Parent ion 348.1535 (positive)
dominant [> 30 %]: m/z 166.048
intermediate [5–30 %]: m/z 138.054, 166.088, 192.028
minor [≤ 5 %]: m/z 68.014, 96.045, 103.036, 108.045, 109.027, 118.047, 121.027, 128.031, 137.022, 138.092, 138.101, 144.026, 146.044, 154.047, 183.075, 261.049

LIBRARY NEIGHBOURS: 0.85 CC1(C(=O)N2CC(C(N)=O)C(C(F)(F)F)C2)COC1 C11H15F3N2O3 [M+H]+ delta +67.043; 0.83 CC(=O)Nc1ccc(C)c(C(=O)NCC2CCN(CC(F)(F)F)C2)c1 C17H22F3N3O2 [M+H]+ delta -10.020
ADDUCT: [M+H]+
NEUTRAL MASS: 347.1457
CANDIDATE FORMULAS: C11H26ClN3O7 (+0.9 ppm), C15H20F3N3O3 (+1.6 ppm), C21H21N3S (+1.7 ppm); 61 CHNOPSFCl formulas within 10 ppm
FORMULA: C15H20F3N3O3
SMILES: CCC(CC)c1cc(C(=O)N2CC(C(N)=O)C(C(F)(F)F)C2)on1
INSTRUMENT: Bruker timsTOF Pro 2
COLLISION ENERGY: 40 eV
CCS: 180.2
